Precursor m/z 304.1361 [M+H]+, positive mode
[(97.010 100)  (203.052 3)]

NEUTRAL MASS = 303.1293
FORMULA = C17H21NO2S
PRECURSOR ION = C17H22NO2S+
SMILES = c1csc(COc2ccc(CNCC3CCCO3)cc2)c1
NAME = N-(tetrahydro-2-furanylmethyl)-N-[4-(2-thienylmethoxy)benzyl]amine
INSTRUMENT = Orbitrap ID-X
COLLISION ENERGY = 20% (normalized)
